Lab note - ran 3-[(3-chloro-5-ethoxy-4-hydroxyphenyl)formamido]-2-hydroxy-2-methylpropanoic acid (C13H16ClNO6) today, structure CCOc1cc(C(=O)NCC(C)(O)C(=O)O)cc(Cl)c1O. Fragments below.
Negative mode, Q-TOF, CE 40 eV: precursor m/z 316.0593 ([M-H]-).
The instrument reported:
118.0508; 579 (C4H8NO3-)
134.0242; 436 (C7H4NO2-)
141.9823; 912 (C6H3ClO2-)
142.9897; 620 (C6H4ClO2-)
149.0119; 179 (C7H3NO3-)
162.0202; 560 (C8H4NO3-)
163.0272; 999 (C8H5NO3-)
177.0433; 197 (C9H7NO3-)
178.0507; 508 (C9H8NO3-)
185.9968; 403 (C7H5ClNO3-)
205.0386; 422 (C10H7NO4-)
241.0149; 248
CCS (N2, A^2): 171.9
